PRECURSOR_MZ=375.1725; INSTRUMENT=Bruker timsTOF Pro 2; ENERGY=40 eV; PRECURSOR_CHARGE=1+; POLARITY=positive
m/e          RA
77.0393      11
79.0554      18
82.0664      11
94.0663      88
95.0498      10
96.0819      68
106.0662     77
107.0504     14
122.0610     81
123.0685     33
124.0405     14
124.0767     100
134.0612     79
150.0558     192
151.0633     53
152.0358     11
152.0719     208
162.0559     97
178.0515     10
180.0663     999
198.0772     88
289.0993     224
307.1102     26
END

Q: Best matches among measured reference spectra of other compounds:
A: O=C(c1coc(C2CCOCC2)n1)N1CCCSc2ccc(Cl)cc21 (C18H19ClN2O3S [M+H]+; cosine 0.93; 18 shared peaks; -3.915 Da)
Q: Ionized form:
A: [M+H]+
Q: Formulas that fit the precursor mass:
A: C22H27ClO3 (+0.9 ppm), C20H23FN2O4 (+2.8 ppm), C13H31N2O6PS (+3.2 ppm), C10H21F3N8O4 (+3.8 ppm); 93 CHNOPSFCl formulas within 10 ppm
Q: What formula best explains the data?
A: C20H23FN2O4
Q: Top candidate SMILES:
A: O=C(Nc1ccc(OC2CCCC2)c(F)c1)c1coc(C2CCOCC2)n1
Q: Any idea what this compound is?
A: N-[4-(cyclopentyloxy)-3-fluorophenyl]-2-(oxan-4-yl)-1,3-oxazole-4-carboxamide
